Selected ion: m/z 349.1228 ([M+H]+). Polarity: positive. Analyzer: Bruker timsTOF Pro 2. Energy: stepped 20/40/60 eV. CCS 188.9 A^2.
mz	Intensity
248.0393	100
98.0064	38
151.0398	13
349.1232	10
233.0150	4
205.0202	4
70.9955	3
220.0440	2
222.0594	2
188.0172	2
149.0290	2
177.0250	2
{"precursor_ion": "C17H21N2O4S+", "fragments": "248.0393 C12H10NO3S+; 151.0398 C8H7O3+; 98.0064 C4H4NS+", "formula": "C17H20N2O4S", "smiles": "C(NC(=O)c1ccc(OCc2cscn2)c(OC)c1)C1CCCO1"}
